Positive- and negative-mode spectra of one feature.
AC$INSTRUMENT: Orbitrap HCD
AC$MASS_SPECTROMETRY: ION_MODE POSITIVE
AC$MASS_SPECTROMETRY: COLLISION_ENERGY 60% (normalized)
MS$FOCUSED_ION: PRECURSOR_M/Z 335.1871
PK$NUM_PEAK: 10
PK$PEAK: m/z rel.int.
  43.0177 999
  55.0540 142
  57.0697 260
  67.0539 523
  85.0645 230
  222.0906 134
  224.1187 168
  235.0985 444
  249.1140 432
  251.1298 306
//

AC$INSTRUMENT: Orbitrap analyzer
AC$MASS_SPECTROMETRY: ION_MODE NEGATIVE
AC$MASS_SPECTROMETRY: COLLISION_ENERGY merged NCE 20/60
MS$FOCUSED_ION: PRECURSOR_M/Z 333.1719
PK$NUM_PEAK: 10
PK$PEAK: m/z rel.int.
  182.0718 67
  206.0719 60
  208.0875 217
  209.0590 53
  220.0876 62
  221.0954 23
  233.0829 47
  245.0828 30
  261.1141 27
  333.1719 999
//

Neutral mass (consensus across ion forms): 334.1798 from 335.1871 as [M+H]+; 334.1792 from 333.1719 as [M-H]-
What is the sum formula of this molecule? C20H22N4O. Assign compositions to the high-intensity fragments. from the [M-H]- precursor, 233.0829 C14H9N4-; 220.0876 C14H10N3-; 208.0875 C13H10N3-; 206.0719 C13H8N3-. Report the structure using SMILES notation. CCc1c(C)c(C#N)c2nc3ccccc3n2c1NCC1CCCO1.
